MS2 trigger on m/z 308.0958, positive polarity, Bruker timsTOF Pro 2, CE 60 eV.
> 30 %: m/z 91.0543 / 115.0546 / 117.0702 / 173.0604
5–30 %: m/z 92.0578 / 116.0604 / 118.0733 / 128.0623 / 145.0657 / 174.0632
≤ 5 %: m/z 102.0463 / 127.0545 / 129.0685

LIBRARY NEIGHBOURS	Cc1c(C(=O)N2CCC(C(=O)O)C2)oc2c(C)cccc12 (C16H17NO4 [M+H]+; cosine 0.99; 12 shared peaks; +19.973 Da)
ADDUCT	[M+H]+
FORMULA	C15H17NO4S
FRAGMENTS	173.0604 C11H9O2+, 117.0702 C9H9+, 115.0546 C9H7+
RDBE	8
SMILES	Cc1ccc2c(C)c(C(=O)NC3CCS(=O)(=O)C3)oc2c1
